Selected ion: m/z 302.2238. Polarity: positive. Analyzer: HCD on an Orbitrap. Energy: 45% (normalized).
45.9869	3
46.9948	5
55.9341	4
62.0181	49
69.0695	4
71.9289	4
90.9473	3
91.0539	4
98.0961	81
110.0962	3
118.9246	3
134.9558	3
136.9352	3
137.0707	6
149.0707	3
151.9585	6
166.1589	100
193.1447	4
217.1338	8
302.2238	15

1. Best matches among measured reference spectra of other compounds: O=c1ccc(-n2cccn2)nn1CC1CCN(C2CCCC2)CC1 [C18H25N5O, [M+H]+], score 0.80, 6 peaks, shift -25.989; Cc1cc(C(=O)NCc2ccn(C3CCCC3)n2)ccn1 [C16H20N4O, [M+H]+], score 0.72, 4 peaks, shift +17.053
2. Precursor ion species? [M+H]+
3. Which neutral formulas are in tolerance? C15H28FN3O2 (-0.1 ppm), C16H32NO2P (-1.8 ppm), C17H32ClNO (-2.4 ppm), C18H27N3O (+3.7 ppm)
4. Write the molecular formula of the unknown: C18H27N3O
5. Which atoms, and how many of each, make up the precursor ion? C18H28N3O+
6. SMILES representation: O=c1ccc(C2CC2)nn1CC1CCN(C2CCCC2)CC1
